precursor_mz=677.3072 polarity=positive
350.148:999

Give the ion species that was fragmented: [2M+Na]+. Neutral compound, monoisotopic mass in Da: 327.1583. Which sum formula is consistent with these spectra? C18H21N3O3. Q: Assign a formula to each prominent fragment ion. 350.148 C18H21N3NaO3+. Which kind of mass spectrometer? Bruker timsTOF Pro 2. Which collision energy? 20 eV. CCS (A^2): 268.9.
